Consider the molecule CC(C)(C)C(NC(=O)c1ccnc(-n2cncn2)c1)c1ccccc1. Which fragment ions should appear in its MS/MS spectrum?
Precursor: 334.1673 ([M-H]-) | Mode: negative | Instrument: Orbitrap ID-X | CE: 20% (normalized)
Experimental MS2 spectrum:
118.0407: 0.17 | 145.0515: 0.12 = C7H5N4- | 277.0962: 0.48 = C15H11N5O- | 334.1669: 1.00 = C19H20N5O-
